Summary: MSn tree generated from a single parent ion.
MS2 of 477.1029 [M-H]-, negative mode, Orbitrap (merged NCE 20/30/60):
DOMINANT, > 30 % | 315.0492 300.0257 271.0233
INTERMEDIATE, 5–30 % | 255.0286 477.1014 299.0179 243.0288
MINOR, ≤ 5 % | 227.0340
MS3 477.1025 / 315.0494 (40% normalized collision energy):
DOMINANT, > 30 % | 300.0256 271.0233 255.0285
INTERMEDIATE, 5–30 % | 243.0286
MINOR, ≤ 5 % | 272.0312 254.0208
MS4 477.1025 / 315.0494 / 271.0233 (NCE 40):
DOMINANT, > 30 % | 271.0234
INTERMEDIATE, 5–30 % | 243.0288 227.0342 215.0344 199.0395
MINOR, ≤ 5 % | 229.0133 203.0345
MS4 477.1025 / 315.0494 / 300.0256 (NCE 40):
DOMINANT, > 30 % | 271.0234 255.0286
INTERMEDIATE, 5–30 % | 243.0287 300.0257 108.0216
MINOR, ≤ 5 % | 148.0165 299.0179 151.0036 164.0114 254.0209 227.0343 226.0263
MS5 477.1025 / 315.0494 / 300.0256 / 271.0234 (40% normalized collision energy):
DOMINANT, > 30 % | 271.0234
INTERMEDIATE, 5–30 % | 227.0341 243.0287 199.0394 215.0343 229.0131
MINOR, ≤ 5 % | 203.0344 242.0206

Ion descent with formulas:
C22H21O12-, minus C6H10O5 gives C16H11O7-, minus C2H4O gives C14H7O6-
C22H21O12-, minus C6H10O5 gives C16H11O7-, minus CH3 gives C15H8O7-, minus CHO gives C14H7O6-
Chemical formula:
C22H22O12
What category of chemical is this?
Flavonoid glycosides
Connectivity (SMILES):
COc1c(-c2ccc(O)c(OC3OC(CO)C(O)C(O)C3O)c2)oc2cc(O)cc(O)c2c1=O
